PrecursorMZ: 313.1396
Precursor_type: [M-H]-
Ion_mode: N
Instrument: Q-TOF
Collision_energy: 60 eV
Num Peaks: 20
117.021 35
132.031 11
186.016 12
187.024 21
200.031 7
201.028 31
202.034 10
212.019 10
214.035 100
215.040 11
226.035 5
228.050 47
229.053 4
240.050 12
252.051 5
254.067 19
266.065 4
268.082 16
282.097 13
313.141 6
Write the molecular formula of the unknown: C13H17F3N6
Putative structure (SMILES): n1c(C(F)(F)F)nc(N2CCC(C)C(CN)C2)c2nc[nH]c12
